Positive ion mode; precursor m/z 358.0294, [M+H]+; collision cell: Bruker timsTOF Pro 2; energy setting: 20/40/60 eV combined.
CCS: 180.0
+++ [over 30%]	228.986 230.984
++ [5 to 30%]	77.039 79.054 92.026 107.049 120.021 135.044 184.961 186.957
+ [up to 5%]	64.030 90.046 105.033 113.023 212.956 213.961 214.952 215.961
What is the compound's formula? C14H16BrNO5. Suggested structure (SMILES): COc1cc(CNC(=O)C2CC2C(=O)O)cc(Br)c1OC. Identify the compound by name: 2-{[(3-bromo-4,5-dimethoxyphenyl)methyl]carbamoyl}cyclopropane-1-carboxylic acid.
